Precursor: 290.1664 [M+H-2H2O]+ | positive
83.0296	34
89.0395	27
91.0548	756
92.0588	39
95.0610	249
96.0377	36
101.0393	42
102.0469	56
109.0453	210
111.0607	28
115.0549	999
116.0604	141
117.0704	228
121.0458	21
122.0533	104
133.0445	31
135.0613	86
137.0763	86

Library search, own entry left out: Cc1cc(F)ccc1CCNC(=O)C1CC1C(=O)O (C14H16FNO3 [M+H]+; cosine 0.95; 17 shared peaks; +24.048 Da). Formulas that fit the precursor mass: C17H28NO3P (-1.3 ppm), C18H28ClNO2 (-1.9 ppm), C10H25FN7O2P (+3.4 ppm), C19H23N3O2 (+3.8 ppm), C16H27ClF3N (+5.7 ppm); 26 CHNOPSFCl formulas within 10 ppm. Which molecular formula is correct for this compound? C19H23N3O2. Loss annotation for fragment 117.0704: C10H11N3. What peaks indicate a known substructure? 91.0548 = benzyl/tropylium. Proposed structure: Cc1cc2c(cc1C)C(C(=O)N1CCC(n3cccn3)CC1)CO2. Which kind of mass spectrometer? Bruker timsTOF Pro 2. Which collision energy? 60 eV. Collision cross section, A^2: 165.5.
